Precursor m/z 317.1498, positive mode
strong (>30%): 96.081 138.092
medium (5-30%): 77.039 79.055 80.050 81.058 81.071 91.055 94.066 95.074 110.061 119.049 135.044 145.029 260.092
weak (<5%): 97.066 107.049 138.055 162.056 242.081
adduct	[M+H]+
neutral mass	316.1423
formula	C17H20N2O4
precursor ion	C17H21N2O4+
rdbe	9
groups	carboxylic acid, amide, benzene ring
smiles	CCC(NC(=O)Cc1ccc(C(=O)O)cc1)c1c(C)noc1C
instrument	Bruker timsTOF Pro 2
collision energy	40 eV
ccs	168.2
